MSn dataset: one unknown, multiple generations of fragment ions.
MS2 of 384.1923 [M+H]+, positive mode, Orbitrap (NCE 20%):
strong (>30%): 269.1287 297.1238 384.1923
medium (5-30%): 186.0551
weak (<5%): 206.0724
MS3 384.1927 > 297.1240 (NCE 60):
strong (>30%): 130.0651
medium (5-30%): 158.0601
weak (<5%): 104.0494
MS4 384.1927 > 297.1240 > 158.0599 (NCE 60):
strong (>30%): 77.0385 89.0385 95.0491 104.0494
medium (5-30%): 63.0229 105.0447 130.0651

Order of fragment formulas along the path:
C21H26N3O4+ -(C4H9NO)-> C17H17N2O3+ -(C7H9NO2)-> C10H8NO+
Question: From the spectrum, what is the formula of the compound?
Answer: C21H25N3O4
Question: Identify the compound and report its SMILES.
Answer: c1(-c2ccccc2)nc(C)c(C(=O)N2CCCCC2C(=O)N2CCOCC2)o1
